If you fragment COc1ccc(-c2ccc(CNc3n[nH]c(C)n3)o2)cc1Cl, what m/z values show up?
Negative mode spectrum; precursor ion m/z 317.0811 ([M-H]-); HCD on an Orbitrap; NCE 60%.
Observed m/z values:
High, 30-100%: m/z 96.043, 125.987
Mid, 5-30%: m/z 97.051, 147.067
